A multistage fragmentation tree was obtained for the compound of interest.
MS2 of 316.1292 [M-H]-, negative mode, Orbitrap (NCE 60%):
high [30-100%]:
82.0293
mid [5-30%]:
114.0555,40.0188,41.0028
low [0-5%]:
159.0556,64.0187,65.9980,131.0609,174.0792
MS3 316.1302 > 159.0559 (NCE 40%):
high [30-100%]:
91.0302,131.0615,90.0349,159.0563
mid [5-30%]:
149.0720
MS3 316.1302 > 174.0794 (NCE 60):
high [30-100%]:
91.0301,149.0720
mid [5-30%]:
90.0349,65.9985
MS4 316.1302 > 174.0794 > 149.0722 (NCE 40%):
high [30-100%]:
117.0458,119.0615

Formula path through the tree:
C16H18N3O4- -(C7H11NO3)-> C9H7N2O-
C16H18N3O4- -(C6H8NO3)-> C10H10N2O- -(C2H)-> C8H9N2O-
FORMULA	C16H19N3O4
SMILES	Cc1cc(-n2c(C)cc(C(=O)N3CCCC3C(=O)O)c2C)no1
